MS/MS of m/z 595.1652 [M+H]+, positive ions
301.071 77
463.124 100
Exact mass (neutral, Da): 594.1585
Determine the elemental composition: C27H30O15
What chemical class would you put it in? Coumarin glycosides
Moieties: phenol; alcohol; methoxy; glycoside; benzene ring
Which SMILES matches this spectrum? COc1cc(OC2OC(COC3OCC(O)(CO)C3O)C(O)C(O)C2O)c2c(-c3ccc(O)c(O)c3)cc(=O)oc2c1
Which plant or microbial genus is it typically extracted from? Hintonia
Instrument: Orbitrap ID-X
Collision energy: NCE 15%
